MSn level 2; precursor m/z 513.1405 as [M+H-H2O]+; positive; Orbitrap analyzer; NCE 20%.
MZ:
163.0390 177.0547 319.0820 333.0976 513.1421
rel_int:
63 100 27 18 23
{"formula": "C26H26O12", "fragments": "319.0820 C16H15O7+, 177.0547 C10H9O3+, 163.0390 C9H7O3+", "diagnostic_ions": "177.0547 = feruloyl acylium; 163.0390 = caffeoyl acylium", "class": "Organic oxygen compounds > Organooxygen compounds", "np_class": "Shikimates and Phenylpropanoids > Phenylpropanoids (C6-C3) > Cinnamic acids and derivatives", "groups": "carboxylic acid; ester; phenol; alcohol; methoxy; benzene ring", "smiles": "COc1cc(C=CC(=O)OC2CC(O)(C(=O)O)CC(O)C2OC(=O)C=Cc2ccc(O)c(O)c2)ccc1O", "name": "4-Caffeoyl-5-feruloylquinic acid", "main_family": "Rubiaceae"}
